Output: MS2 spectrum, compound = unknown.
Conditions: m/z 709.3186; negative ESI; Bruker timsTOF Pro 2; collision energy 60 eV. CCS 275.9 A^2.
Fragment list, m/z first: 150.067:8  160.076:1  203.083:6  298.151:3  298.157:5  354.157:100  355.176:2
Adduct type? [2M-H]-
What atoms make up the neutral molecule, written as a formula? C18H21N5O3
Can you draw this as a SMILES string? CN1C(=O)CCc2cc(C(=O)N3CCCCC3c3nc(=O)[nH][nH]3)ccc21
